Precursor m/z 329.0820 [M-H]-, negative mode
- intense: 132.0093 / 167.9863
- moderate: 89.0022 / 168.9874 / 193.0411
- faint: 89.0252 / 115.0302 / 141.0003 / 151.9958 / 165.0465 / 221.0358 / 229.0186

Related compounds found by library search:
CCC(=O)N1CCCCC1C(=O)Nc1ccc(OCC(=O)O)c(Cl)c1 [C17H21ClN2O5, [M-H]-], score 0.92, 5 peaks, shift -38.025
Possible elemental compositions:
C12H8F2N10 (-2.6 ppm), C16H15ClN4O2 (+2.8 ppm), C10H15F4N4O2P (+7.3 ppm), C17H18N2OS2 (+9.8 ppm); 83 CHNOPSFCl formulas within 10 ppm
What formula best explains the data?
C16H15ClN4O2
Give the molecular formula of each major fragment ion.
167.9863 C7H3ClNO2-, 132.0093 C7H2NO2-, 115.0302 C7H3N2-, 89.0022 C6HO-
Anyone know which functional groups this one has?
amide, methoxy, benzene ring, aryl chloride
In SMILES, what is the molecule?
c1c(NC(=O)c2ccc3c(c2)nnn3CC)ccc(OC)c1Cl
Instrument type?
Bruker timsTOF Pro 2
Collision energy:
60 eV
CCS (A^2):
183.3
